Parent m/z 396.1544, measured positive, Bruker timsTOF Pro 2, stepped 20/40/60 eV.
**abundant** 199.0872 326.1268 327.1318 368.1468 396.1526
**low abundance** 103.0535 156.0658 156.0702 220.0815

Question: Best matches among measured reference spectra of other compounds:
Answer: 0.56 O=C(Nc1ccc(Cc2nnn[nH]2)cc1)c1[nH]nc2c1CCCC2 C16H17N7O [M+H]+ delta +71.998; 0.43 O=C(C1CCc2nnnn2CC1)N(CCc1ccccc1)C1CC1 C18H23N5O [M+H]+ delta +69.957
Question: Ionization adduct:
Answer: [M+Na]+
Question: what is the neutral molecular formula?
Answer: C20H19N7O
Question: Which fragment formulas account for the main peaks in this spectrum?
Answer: 326.1268 C19H17N3NaO+; 199.0872 C12H11N2O+
Question: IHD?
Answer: 15
Question: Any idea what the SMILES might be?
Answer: c1(C(=O)NC(c2ccccc2)c2nnn[nH]2)cc(C)n(-c2ccc(C)cc2)n1
